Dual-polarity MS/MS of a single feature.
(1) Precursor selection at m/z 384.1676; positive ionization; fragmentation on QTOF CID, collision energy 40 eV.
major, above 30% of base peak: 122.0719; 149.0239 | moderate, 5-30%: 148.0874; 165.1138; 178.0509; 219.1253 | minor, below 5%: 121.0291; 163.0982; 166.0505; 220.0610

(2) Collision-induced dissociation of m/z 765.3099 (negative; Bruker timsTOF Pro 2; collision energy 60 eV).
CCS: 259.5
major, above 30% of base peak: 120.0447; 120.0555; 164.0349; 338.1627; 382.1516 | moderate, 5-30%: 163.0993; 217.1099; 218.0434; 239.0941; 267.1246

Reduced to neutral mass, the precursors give 383.1603 from 384.1676 as [M+H]+; 383.1586 from 765.3099 as [2M-H]-.
From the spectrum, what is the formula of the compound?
C19H21N5O4
Top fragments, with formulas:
from the [M+H]+ precursor, 219.1253 C11H15N4O+; 165.1138 C8H13N4+; 149.0239 C8H5O3+; 148.0874 C8H10N3+; 122.0719 C6H8N3+
Propose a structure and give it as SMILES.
O=C(O)c1cccc(C(=O)NCCC(=O)N2CCN(c3ncccn3)CC2)c1
